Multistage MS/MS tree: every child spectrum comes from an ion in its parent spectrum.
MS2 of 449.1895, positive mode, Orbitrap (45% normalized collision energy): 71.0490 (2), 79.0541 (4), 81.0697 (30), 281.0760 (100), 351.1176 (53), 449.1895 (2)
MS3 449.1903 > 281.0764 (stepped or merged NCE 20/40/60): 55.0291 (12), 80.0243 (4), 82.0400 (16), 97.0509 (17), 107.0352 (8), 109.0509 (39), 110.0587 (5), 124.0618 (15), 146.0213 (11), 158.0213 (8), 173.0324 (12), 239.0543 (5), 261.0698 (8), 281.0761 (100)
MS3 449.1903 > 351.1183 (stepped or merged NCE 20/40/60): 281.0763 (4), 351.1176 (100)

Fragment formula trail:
C21H24F3N6O2+ -(C6H10O)-> C15H14F3N6O+
- Adduct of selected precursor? [M+H]+
- Elemental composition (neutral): C21H23F3N6O2
- Structure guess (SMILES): OC1CCC(Nc2ncc3nc(Nc4c(F)cc(F)cc4F)n(C4CCOC4)c3n2)CC1
- Assigned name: Tanzisertib
